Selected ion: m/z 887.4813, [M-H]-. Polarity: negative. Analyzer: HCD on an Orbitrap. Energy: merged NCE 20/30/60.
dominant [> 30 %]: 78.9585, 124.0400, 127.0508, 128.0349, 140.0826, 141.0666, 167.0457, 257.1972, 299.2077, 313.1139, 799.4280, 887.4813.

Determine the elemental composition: C38H68N10O14. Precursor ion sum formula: C38H67N10O14-. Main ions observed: 299.2077 C14H27N4O3-, 128.0349 C5H6NO3-, 127.0508 C5H7N2O2-. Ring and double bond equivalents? 10. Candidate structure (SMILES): CC(=O)NC(CC(C)C)C(=O)NC(CCCCN)C(=O)NC(CCCCN)C(=O)NC(C(=O)NC(CCC(=O)O)C(=O)NC(C(=O)NC(CCC(N)=O)C(=O)O)C(C)O)C(C)O.
